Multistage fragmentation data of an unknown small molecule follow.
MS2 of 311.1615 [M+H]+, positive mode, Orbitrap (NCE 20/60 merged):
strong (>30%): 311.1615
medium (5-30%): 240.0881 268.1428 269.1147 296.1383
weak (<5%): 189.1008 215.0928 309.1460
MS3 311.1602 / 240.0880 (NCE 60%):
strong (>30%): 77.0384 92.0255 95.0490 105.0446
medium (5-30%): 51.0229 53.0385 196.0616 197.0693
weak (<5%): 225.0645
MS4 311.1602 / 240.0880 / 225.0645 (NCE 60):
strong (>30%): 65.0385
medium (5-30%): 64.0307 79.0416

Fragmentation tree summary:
C16H19N6O+, minus C4H9N gives C12H10N5O+, minus CH3 gives C11H7N5O+
FORMULA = C16H18N6O
SMILES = COc1ccc(Nc2nc(N3CCCC3)nc3[nH]ncc23)cc1
